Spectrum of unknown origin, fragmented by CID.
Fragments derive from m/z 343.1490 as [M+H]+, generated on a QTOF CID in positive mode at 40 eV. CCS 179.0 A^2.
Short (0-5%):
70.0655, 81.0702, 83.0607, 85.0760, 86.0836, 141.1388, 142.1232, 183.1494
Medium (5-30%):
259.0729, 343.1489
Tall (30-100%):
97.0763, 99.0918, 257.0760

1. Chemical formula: C16H23FN2O3S
2. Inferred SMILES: O=S(=O)(c1ccc(F)cc1)N1CCN(CCC2CCCO2)CC1
